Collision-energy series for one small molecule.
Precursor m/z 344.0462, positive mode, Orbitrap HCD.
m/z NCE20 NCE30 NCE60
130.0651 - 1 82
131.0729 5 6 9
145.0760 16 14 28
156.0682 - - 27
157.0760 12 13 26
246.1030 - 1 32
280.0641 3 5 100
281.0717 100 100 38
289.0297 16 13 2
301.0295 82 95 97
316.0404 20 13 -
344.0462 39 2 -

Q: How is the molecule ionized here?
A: [M+H]+
Q: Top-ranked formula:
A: C16H11Cl2N5
Q: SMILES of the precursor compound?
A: Cc1ccc2[nH]cc(-c3nnnn3-c3ccc(Cl)c(Cl)c3)c2c1
